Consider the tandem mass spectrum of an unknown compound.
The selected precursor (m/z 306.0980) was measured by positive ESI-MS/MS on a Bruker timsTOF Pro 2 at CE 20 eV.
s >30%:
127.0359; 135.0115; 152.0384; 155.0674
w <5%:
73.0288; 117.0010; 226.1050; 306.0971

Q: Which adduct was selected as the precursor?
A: [M+H]+
Q: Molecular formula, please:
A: C13H17F2NO3S
Q: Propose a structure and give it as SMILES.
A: CCC(NC(=O)CCS(C)(=O)=O)c1cc(F)ccc1F
